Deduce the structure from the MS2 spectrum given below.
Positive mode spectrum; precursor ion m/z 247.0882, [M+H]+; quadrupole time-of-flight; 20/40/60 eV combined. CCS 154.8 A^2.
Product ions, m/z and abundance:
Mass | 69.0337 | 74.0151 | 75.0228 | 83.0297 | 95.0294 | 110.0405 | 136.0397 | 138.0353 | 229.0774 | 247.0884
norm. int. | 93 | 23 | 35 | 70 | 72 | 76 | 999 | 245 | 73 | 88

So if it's [M+H]+, the molecule itself is 247.0882 - 1.0073 = 246.0809 Da.
Formula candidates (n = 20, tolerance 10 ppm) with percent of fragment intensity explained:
C5H13ClF2N6O +0.7 ppm, 89%
C13H11FN2O2 +1.9 ppm, 100%
C10H12F2N2O3 -2.7 ppm, 96%
The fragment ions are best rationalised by C13H11FN2O2 (delta +1.9 ppm, RDBE 9).
Explaining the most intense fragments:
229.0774 C13H10FN2O+, loss of water (H2O)
138.0353 C7H5FNO+, loss of C6H7NO
136.0397 C7H6NO2+, loss of C6H6FN
110.0405 C6H5FN+, loss of C7H7NO2
95.0294 C6H4F+, loss of C7H8N2O2
75.0228 C6H3+, loss of C7H9FN2O2
Cleaved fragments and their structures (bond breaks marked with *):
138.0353 *C(=O)Nc1cccc(F)c1
136.0397 *C(=O)c1cc(C2CC2)on1
110.0405 *Nc1cccc(F)c1
95.0294 *c1cccc(F)c1
It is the C13H11FN2O2 compound drawn as O=C(Nc1cccc(F)c1)c1cc(C2CC2)on1.
